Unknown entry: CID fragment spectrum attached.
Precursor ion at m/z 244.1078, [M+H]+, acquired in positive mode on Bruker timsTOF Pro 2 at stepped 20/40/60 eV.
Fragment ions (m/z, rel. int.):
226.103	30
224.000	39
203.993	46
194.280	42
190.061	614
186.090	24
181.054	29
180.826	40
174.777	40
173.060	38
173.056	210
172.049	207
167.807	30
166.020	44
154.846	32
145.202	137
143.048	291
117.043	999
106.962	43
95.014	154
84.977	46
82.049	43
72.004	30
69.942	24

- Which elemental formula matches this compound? C13H13N3O2
- functional_groups: ester, pyridine, pyrazole
- Write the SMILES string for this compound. C=CC(C)OC(=O)c1cccc(-n2cccn2)n1
- Identified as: but-3-en-2-yl 6-(1H-pyrazol-1-yl)pyridine-2-carboxylate
